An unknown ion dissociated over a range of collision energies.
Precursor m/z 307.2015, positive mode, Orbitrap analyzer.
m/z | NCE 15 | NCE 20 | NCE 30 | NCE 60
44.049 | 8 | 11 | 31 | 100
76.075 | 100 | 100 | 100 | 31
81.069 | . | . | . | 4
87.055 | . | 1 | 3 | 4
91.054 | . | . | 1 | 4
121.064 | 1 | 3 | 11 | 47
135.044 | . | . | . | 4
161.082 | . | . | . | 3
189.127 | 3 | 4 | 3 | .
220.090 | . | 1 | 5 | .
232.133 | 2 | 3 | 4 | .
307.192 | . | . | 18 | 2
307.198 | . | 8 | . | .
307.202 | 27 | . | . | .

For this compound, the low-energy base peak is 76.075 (C3H10NO+) and the high-energy base peak is 44.049 (C2H6N+).
adduct	[M+H]+
fragments	121.064 C8H9O+; 76.075 C3H10NO+; 44.049 C2H6N+
formula	C17H26N2O3
smiles	COCCNC(=O)NCC1(c2ccc(OC)cc2)CCCC1
